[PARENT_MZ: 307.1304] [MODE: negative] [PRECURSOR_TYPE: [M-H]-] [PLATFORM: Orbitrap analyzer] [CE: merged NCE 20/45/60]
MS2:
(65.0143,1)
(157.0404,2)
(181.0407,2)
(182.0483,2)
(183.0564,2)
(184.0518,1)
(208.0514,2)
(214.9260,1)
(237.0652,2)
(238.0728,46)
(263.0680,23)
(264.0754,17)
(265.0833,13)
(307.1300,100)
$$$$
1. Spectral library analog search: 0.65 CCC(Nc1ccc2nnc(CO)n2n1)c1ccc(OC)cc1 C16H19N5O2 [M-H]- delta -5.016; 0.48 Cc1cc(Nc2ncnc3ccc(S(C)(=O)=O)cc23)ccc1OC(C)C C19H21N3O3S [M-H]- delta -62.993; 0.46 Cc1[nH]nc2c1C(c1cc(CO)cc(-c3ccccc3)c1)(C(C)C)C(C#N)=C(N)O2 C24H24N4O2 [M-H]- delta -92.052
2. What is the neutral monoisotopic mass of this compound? 308.1386
3. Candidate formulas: C11H16F4N6 (+1.4 ppm), C16H16N6O (-2.9 ppm), C10H21ClN6O3 (+4.3 ppm); 18 CHNOPSFCl formulas within 5 ppm
4. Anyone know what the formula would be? C16H16N6O
5. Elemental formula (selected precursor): C16H15N6O-
6. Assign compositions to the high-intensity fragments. 265.0833 C13H9N6O-, 264.0754 C13H8N6O-, 263.0680 C13H7N6O-
7. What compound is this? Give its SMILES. CC(C)n1nc(-c2cc3cc(O)ccc3[nH]2)c2c(N)ncnc21
